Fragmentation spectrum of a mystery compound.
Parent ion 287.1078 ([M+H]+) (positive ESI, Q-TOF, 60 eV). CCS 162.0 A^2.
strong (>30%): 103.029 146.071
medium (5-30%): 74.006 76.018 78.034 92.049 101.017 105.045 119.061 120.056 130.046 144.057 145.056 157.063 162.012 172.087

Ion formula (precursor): C13H15N6S+
Neutral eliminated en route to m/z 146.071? C5H7N3S
Give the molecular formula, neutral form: C13H14N6S
Double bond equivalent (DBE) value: 10
What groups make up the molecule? aniline nitrogen, nitrile, pyridine, piperazine
Translate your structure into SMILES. Cc1nsc(N2CCN(c3ncccc3C#N)CC2)n1
